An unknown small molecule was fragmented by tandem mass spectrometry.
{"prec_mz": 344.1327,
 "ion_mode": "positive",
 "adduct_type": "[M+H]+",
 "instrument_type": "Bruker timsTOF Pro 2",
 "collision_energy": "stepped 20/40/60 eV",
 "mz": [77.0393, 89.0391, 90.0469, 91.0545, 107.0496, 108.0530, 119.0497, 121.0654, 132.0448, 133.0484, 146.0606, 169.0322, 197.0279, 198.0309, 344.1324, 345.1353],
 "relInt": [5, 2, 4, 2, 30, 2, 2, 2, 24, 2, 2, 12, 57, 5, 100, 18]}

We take [M+H]+, so the intact neutral weighs 344.1327 - 1.0073 = 343.1254 Da.
Elemental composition C19H21NO3S (+3.5 ppm, RDBE 10), picked from 58 formulas within 10 ppm.
Which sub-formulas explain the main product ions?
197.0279 C9H9O3S+, loss of C10H13N
169.0322 C8H9O2S+, loss of C11H13NO
132.0448 C8H6NO+, loss of C11H16O2S
90.0469 C7H6+, loss of C12H16NO3S
77.0393 C6H5+, loss of C13H17NO3S; phenyl
Structural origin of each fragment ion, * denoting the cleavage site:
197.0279 *C(=O)c1cc(S(C)(=O)=O)ccc1C
169.0322 *c1cc(S(C)(=O)=O)ccc1C
77.0393 *c1ccccc1*
Compound: Cc1ccc(S(C)(=O)=O)cc1C(=O)N1CCCCc2ccccc21; Formula: C19H21NO3S
